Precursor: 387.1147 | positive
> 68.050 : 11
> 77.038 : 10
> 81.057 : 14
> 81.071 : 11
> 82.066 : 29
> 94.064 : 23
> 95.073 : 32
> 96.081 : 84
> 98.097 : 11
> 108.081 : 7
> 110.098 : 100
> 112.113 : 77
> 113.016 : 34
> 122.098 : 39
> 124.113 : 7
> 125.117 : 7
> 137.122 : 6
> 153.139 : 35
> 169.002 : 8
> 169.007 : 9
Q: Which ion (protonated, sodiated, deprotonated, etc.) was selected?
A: [M+H]+
Q: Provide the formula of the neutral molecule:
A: C17H23ClN2O4S
Q: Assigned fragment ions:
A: 153.139 C9H17N2+, 122.098 C8H12N+, 112.113 C7H14N+, 110.098 C7H12N+, 96.081 C6H10N+
Q: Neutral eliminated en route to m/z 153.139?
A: C8H7ClO4S
Q: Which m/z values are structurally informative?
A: 77.038 = phenyl
Q: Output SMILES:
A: C1CN(S(=O)(=O)c2cc(Cl)cc(C(=O)O)c2C)CC12CCCN(C)C2
Q: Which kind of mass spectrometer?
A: Bruker timsTOF Pro 2
Q: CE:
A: 60 eV
Q: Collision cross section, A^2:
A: 193.3
